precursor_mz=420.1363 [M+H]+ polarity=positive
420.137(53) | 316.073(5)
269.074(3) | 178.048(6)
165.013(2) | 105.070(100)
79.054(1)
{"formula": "C21H20F3N3OS", "groups": "amide, benzene ring, thiophene, pyrazole, trifluoromethyl", "smiles": "Cc1nn(Cc2ccc(C)cc2)c2sc(C(=O)N3CC=C(C(F)(F)F)CC3)cc12", "instrument": "Bruker timsTOF Pro 2", "collision_energy": "20 eV", "ccs": "205.4"}
